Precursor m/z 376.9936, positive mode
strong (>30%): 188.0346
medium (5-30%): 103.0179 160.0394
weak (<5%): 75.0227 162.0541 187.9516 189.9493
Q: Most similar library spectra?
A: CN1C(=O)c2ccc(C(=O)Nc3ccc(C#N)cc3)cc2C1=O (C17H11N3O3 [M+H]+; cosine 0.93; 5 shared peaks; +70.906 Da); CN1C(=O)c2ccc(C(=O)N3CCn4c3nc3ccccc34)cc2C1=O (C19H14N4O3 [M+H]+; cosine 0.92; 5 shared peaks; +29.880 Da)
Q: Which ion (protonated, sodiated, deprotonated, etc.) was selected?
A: [M+H]+
Q: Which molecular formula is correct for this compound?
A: C16H10BrFN2O3
Q: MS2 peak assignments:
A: 188.0346 C10H6NO3+, 160.0394 C9H6NO2+, 103.0179 C7H3O+
Q: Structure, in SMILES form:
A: CN1C(=O)c2ccc(C(=O)Nc3ccc(Br)cc3F)cc2C1=O
Q: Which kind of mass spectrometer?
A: Bruker timsTOF Pro 2
Q: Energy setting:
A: 40 eV
Q: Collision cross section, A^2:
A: 181.6
